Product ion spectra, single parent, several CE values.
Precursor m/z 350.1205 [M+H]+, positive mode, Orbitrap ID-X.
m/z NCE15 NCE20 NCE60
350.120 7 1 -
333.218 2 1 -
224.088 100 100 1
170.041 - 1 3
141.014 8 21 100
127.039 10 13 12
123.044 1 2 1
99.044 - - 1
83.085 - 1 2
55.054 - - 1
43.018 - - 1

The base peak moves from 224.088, C12H12F2NO+, at the lowest energy to 141.014, C7H3F2O+, at the highest.
Q: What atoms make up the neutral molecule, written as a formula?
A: C18H17F2NO4
Q: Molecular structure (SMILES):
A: Cc1cc(OC2CCN(C(=O)c3c(F)cccc3F)CC2)cc(=O)o1
